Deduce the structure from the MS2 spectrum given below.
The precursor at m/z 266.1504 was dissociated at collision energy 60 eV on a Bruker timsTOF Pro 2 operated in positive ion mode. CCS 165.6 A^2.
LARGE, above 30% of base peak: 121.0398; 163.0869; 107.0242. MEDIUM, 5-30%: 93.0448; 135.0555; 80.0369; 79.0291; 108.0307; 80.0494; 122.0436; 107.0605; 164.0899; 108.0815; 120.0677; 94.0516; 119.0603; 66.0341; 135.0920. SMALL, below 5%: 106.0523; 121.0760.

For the [M+H]+ case the neutral comes to 266.1504 - 1.0073 = 265.1431 Da.
For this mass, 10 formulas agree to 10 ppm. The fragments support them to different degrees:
C13H19N3O3 +1.8 ppm, 86%
C11H21F2N3S +2.6 ppm, 10%
C7H20N7O2P +5.7 ppm, 30%
C11H16FN7 -7.5 ppm, 27%
C13H19F4N -8.4 ppm, 4%
Consensus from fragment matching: C13H19N3O3 (+1.8 ppm error, RDBE 6).
Main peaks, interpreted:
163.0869 C9H11N2O+, loss of C4H9NO2
135.0555 C7H7N2O+, loss of C6H13NO2
121.0398 C6H5N2O+, loss of C7H15NO2
107.0242 C5H3N2O+, loss of C8H17NO2
93.0448 C5H5N2+, loss of C8H15NO3
80.0369 C4H4N2+, loss of C9H16NO3
79.0291 C4H3N2+, loss of C9H17NO3
Fragments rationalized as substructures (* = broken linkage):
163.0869 *C(=O)c1cn2c(n1)CC(C)CC2
Matched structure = methyl 3-({7-methyl-5H,6H,7H,8H-imidazo[1,2-a]pyridin-2-yl}formamido)propanoate, C13H19N3O3, COC(=O)CCNC(=O)c1cn2c(n1)CC(C)CC2
